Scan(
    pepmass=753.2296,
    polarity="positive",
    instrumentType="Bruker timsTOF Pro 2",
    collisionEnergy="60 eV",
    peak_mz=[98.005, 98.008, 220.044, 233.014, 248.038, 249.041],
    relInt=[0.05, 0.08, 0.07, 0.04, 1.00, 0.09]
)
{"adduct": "[2M+H]+", "formula": "C18H20N2O5S", "rdbe": "10", "groups": "carboxylic acid; amide; methoxy; benzene ring; piperidine; thiazole", "smiles": "COc1cc(C(=O)N2CCCC(C(=O)O)C2)ccc1OCc1cscn1"}
